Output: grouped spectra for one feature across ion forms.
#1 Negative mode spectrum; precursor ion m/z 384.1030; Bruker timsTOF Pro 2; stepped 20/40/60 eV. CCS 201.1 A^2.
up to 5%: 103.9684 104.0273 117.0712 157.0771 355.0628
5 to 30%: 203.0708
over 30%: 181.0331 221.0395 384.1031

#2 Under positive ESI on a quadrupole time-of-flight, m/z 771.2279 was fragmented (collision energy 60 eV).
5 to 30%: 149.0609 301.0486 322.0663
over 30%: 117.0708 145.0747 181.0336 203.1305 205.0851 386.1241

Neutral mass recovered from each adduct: 385.1103 from 384.1030 as [M-H]-; 385.1103 from 771.2279 as [2M+H]+.
Elemental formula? C19H19N3O4S
Assign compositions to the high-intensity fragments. from the [M-H]- precursor, 181.0331 C9H9O2S-, 117.0712 C9H9-
Annotated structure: c1cc(S(=O)(=O)Nc2nnc(-c3ccc(OCC)cc3)o2)cc2c1CCC2
Q: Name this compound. N-[5-(4-ethoxyphenyl)-1,3,4-oxadiazol-2-yl]-2,3-dihydro-1H-indene-5-sulfonamide
